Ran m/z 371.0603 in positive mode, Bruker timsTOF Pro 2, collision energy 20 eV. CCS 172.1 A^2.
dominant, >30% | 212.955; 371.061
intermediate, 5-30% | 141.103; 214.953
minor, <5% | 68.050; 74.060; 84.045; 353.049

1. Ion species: [M+H]+
2. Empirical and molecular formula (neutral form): C15H19BrN2O4
3. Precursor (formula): C15H20BrN2O4+
4. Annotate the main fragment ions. 212.955 C8H6BrO2+, 141.103 C7H13N2O+
5. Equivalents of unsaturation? 7
6. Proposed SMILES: CNC(=O)CC1CN(C(=O)c2c(Br)cccc2OC)CC1O
